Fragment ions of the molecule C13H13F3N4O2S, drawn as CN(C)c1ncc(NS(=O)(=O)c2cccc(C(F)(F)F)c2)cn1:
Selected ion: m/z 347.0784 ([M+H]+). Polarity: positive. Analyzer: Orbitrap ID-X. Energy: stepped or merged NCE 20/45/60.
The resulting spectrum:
{347.078, 100} [C13H14F3N4O2S+],{138.090, 81} [C6H10N4+],{123.066, 33} [C5H7N4+],{109.063, 26} [C5H7N3+],{111.079, 17},{82.052, 12},{96.055, 7} [C4H6N3+],{95.047, 4} [C4H5N3+],{137.082, 3} [C6H9N4+]
